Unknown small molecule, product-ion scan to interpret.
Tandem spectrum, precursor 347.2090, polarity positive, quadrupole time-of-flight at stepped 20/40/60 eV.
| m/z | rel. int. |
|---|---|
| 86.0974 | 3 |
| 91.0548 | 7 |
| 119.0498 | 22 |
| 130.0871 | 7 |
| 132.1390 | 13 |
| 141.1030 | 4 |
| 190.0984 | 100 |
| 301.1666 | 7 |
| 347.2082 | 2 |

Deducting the [M+H]+ adduct from the precursor gives 347.2090 - 1.0073 = 346.2017 Da.
With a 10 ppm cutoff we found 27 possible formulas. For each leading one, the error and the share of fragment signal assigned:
C15H27FN4O4 +0.3 ppm, 100%
C18H26N4O3 +3.6 ppm, 100%
C12H27N8O2P +6.5 ppm, 100%
C11H23FN10O2 +8.0 ppm, 100%
Result: C18H26N4O3 (+3.6 ppm, RDBE 8). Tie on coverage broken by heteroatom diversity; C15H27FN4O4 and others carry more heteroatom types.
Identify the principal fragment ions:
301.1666 C16H21N4O2+, loss of ethanol (C2H6O)
190.0984 C10H12N3O+, loss of C8H15NO2
141.1030 C7H13N2O+, loss of C11H14N2O2
132.1390 C7H18NO+, loss of C11H9N3O2
130.0871 C6H12NO2+, loss of C12H15N3O
91.0548 C7H7+, loss of C11H20N4O3
86.0974 C5H12N+, loss of C13H15N3O3
Solution: 3-(1-ethoxy-3-methylbutan-2-yl)-1-{[5-(2-methylphenyl)-1,2,4-oxadiazol-3-yl]methyl}urea (C18H26N4O3), SMILES CCOCC(NC(=O)NCc1noc(-c2ccccc2C)n1)C(C)C.
